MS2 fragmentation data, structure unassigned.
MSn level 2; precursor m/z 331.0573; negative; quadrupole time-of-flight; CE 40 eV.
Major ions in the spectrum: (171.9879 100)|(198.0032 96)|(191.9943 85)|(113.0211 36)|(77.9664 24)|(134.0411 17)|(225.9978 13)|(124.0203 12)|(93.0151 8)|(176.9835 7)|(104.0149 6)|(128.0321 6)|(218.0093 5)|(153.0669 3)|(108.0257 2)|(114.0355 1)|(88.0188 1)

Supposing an [M-H]- ion, M works out to 331.0573 + 1.0073 = 332.0646 Da.
100 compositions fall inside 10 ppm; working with C13H14F2N2O4S (+1.0 ppm; RDBE 7).
Explaining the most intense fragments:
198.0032 C8H5FNO2S-, loss of C5H8FNO2
191.9943 C6H4F2NO2S-, loss of C7H9NO2
171.9879 C6H3FNO2S-, loss of C7H10FNO2
113.0211 C6H3F2-, loss of C7H10N2O4S
77.9664 NO2S-, loss of C13H13F2NO2
Candidate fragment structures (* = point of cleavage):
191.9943 *NS(=O)(=O)c1ccc(F)cc1F
113.0211 *c1ccc(F)cc1F
77.9664 *NS(*)(=O)=O
Verdict: CC(C)N1C(=O)CC(NS(=O)(=O)c2ccc(F)cc2F)C1=O (formula C13H14F2N2O4S).
